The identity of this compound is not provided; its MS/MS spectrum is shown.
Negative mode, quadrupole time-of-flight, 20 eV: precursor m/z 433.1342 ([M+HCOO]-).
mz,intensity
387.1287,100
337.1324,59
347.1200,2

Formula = C18H23ClF2N2O3
Name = N-{[5-chloro-2-(difluoromethoxy)phenyl]methyl}-4-cyclopentylmorpholine-3-carboxamide
Smiles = O=C(NCc1cc(Cl)ccc1OC(F)F)C1COCCN1C1CCCC1
